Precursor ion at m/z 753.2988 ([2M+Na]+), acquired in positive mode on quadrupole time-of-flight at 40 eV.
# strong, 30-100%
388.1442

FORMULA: C21H20FN3O2
RDBE: 13
